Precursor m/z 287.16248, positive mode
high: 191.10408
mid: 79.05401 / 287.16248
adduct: [M+H]+
neutral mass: 286.1542
candidate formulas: C13H23ClN4O (-2.9 ppm), C14H18N6O (+3.5 ppm), C10H23FN2O6 (+4.2 ppm); 8 CHNOPSFCl formulas within 5 ppm
formula: C14H18N6O
precursor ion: C14H19N6O+
class: Nucleosides, nucleotides, and analogues > Nucleoside and nucleotide analogues > Cyclopentyl nucleosides
smiles: Nc1nc(NC2CC2)c2ncn(C3C=CC(CO)C3)c2n1
name: abacavir
instrument: Orbitrap ID-X
collision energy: 30% (normalized)
